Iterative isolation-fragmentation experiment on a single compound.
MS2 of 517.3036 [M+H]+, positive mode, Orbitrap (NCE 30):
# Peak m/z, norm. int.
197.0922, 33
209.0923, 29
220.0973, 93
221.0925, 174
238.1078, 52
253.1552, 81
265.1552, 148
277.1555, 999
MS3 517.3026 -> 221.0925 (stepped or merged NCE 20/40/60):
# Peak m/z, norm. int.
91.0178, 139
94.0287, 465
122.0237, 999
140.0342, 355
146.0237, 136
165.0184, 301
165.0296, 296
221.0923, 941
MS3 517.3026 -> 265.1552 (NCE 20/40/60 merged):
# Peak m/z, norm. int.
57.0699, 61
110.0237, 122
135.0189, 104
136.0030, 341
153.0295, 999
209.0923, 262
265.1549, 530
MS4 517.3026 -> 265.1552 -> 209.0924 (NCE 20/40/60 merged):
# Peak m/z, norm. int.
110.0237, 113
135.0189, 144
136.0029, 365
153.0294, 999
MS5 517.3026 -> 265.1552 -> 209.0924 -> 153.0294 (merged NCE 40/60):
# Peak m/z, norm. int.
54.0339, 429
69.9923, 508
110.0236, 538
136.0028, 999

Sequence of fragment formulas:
C27H41N4O6+ -(C16H28N2O3)-> C11H13N2O3+
C27H41N4O6+ -(C13H20N2O3)-> C14H21N2O3+ -(C4H8)-> C10H13N2O3+ -(C4H8)-> C6H5N2O3+
formula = C27H40N4O6
smiles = CCCCN1C(=O)C(=CC=CC2C(=O)N(CCCC)C(=O)N(CCCC)C2=O)C(=O)N(CCCC)C1=O
name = DiBAC4(3)
